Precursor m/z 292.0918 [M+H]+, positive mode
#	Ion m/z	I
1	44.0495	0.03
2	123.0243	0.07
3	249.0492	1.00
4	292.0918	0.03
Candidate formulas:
C14H14FN3OS (+1.2 ppm), C10H17ClF3NO3 (-1.3 ppm), C13H16ClF2NO2 (+2.6 ppm), C11H15F2N3O2S (-2.7 ppm); 16 CHNOPSFCl formulas within 5 ppm
Determine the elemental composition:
C14H14FN3OS
Functional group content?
amide, tertiary amine, benzene ring, thiazole, aryl fluoride
Resolved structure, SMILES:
CN1CCc2nc(NC(=O)c3cccc(F)c3)sc2C1
What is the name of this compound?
3-FLUORO-N-{5-METHYL-4H,5H,6H,7H-[1,3]THIAZOLO[5,4-C]PYRIDIN-2-YL}BENZAMIDE
Which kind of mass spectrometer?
Orbitrap ID-X
Energy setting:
20% (normalized)
